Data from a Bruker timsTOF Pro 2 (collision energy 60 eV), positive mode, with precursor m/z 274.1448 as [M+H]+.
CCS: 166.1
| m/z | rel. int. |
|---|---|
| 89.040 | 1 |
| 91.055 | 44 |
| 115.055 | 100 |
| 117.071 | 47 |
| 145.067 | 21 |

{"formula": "C16H19NO3", "fragments": "145.067 C10H9O+; 117.071 C9H9+; 115.055 C9H7+; 91.055 C7H7+", "diagnostic_ions": "91.055 = benzyl/tropylium", "smiles": "CC1(C(=O)O)CCN(C(=O)c2ccc3c(c2)CCC3)C1"}
